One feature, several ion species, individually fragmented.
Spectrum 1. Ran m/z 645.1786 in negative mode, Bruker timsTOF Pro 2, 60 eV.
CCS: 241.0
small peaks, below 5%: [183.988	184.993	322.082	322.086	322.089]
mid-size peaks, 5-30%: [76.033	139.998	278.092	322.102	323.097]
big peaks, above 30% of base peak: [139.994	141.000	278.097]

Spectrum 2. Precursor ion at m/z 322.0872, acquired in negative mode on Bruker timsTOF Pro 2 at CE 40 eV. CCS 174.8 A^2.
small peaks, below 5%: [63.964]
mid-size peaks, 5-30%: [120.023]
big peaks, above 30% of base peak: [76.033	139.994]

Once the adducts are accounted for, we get 323.0929 from 645.1786 as [2M-H]-; 323.0945 from 322.0872 as [M-H]-.
formula	C14H17N3O4S
fragments	from the [M-H]- precursor, 76.033 C6H4-, 63.964 O2S-
smiles	CCn1nc(C)c(NS(=O)(=O)c2ccc(C(=O)O)cc2)c1C
